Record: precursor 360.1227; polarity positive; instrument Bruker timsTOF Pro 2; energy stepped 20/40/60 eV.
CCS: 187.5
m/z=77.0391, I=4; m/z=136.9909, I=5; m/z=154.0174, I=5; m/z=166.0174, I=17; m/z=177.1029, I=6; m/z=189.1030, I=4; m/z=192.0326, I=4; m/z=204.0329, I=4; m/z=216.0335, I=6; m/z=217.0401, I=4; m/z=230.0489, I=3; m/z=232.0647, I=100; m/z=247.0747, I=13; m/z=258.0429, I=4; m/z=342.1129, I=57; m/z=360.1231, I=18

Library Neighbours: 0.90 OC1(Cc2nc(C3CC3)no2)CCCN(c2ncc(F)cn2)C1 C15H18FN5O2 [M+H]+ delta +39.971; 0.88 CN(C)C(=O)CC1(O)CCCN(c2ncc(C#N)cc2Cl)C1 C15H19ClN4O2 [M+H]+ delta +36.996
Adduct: [M+H]+
Formula: C17H18ClN5O2
Groups: alcohol, nitrile, pyridine, piperidine, aryl chloride
Smiles: N#Cc1cnc(N2CCCC(O)(Cc3nc(C4CC4)no3)C2)c(Cl)c1
